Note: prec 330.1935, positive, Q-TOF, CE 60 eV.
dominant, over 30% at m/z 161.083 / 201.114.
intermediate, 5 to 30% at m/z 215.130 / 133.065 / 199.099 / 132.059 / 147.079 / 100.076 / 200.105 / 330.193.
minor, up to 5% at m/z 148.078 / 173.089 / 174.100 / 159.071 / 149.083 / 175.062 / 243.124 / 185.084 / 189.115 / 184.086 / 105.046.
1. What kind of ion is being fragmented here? [M+H]+
2. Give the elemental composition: C17H23N5O2
3. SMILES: CC1CN(c2ccnc3c2cnn3C)CC1C(=O)N1CCOCC1
